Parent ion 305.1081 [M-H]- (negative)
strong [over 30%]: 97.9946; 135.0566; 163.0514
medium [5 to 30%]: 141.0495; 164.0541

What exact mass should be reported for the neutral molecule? 306.1150
Candidate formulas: C22H14N2 (-1.1 ppm), C14H18N4O2S (+1.1 ppm), C13H23ClN2O2S (-4.9 ppm), C16H19ClN2O2 (+6.1 ppm), C8H20F2N4O4S (-6.4 ppm); 43 CHNOPSFCl formulas within 10 ppm
MolecularFormula: C14H18N4O2S
What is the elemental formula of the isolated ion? C14H17N4O2S-
Give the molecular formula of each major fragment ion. 163.0514 C8H7N2O2-; 141.0495 C6H9N2S-; 135.0566 C7H7N2O-; 97.9946 C3H2N2S-
Assigned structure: Cc1nc(C)c(CC(=O)Nc2nc(C(C)C)cs2)c(=O)[nH]1
Which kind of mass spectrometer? Bruker timsTOF Pro 2
CE: 40 eV
Collision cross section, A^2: 177.6
